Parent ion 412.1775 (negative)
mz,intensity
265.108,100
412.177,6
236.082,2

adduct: [M-H]-
candidate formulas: C24H23N5O2 (-1.0 ppm), C23H27NO6 (+2.3 ppm), C15H28F5NO6 (+2.7 ppm), C15H31N3O8S (+3.8 ppm); 48 CHNOPSFCl formulas within 5 ppm
formula: C24H23N5O2
smiles: CCc1cccc(NC(=O)N2CCc3nc4cc(-c5ccccc5)[nH]n4c(=O)c3C2)c1
instrument: Orbitrap ID-X
collision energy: NCE 30%
